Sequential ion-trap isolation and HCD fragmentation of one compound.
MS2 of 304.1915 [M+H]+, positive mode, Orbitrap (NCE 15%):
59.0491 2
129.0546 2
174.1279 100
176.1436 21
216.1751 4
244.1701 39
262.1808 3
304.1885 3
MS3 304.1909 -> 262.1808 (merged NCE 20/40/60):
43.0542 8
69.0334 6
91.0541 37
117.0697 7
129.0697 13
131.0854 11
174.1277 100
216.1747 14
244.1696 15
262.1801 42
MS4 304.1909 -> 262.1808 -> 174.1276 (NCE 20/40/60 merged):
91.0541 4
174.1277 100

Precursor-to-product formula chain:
C18H26NO3+ -(C2H2O)-> C16H24NO2+ -(C4H8O2)-> C12H16N+
Question: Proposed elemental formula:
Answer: C18H25NO3
Question: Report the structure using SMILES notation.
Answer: CC(=O)OC(C)(C)C(=O)N1CCCCC(c2ccccc2)C1
